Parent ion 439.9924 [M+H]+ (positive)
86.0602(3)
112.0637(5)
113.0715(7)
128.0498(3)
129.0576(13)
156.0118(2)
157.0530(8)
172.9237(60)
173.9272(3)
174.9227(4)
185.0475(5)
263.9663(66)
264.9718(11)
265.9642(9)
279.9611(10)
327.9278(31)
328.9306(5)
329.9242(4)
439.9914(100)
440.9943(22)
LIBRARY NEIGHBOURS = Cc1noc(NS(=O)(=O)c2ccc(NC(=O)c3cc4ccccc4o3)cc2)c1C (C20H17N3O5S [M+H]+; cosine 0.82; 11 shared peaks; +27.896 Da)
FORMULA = C16H14BrN3O5S
SMILES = Cc1noc(NS(=O)(=O)c2ccc(NC(=O)c3ccc(Br)o3)cc2)c1C
INSTRUMENT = Bruker timsTOF Pro 2
COLLISION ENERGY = 20/40/60 eV combined
CCS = 187.1
